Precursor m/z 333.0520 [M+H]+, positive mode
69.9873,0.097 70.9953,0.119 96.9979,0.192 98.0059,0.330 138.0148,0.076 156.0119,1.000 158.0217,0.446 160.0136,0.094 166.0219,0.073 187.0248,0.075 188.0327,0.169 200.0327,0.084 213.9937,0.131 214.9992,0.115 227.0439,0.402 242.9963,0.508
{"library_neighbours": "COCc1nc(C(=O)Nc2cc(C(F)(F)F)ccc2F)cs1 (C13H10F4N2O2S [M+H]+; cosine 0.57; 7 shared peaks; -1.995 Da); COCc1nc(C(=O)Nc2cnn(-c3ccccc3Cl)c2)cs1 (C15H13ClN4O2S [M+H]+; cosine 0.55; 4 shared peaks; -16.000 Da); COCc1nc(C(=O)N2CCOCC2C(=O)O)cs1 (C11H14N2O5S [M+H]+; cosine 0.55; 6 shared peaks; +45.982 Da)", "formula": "C13H11F3N2O3S", "fragments": "227.0439 C10H9F2N2S+, 158.0217 C7H3F3N+, 156.0119 C6H6NO2S+, 98.0059 C4H4NS+, 96.9979 C4H3NS+", "groups": "amide; phenol; methoxy; benzene ring; thiazole; trifluoromethyl", "smiles": "COCc1nc(C(=O)Nc2cc(C(F)(F)F)ccc2O)cs1", "instrument": "Bruker timsTOF Pro 2", "collision_energy": "60 eV", "ccs": "174.3"}
